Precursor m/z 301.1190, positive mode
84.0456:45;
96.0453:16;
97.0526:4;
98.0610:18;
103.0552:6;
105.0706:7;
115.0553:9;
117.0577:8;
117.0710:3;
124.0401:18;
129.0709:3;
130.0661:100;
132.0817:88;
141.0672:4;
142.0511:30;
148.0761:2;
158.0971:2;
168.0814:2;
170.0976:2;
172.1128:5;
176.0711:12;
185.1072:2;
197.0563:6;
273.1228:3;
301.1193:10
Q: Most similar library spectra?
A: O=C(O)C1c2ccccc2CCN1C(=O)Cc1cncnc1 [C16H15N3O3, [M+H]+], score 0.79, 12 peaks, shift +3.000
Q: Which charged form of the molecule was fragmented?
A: [M+H]+
Q: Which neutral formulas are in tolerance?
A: C16H16N2O4 (+2.4 ppm), C11H17ClN6O2 (+5.2 ppm), C11H16F4N2O3 (+6.7 ppm), C9H13FN8O3 (+7.5 ppm); 42 CHNOPSFCl formulas within 10 ppm
Q: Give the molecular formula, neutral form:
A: C16H16N2O4
Q: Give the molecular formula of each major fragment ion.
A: 132.0817 C9H10N+; 130.0661 C9H8N+; 124.0401 C6H6NO2+; 98.0610 C5H8NO+; 84.0456 C4H6NO+
Q: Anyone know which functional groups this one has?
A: carboxylic acid; amide; benzene ring
Q: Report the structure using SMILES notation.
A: Cc1nc(C)c(C(=O)N2Cc3ccccc3CC2C(=O)O)o1
Q: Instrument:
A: Bruker timsTOF Pro 2
Q: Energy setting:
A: 40 eV
Q: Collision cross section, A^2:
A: 173.4
